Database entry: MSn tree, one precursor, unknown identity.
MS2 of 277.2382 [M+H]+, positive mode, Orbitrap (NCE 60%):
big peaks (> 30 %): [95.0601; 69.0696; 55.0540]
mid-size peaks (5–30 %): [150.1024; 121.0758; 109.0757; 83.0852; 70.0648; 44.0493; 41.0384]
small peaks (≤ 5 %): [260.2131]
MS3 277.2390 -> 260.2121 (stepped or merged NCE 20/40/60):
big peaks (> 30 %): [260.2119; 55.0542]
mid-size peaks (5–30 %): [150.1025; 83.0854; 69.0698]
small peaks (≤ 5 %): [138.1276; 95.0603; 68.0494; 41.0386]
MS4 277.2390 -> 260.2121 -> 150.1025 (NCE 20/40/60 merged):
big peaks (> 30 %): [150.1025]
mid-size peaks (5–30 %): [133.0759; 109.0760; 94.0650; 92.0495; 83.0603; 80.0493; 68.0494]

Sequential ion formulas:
C16H29N4+ -(H3N)-> C16H26N3+ -(C8H14)-> C8H12N3+
FORMULA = C16H28N4
SMILES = Cn1cc(C2CN(CCC(C)(C)C3CC3)CC2N)cn1
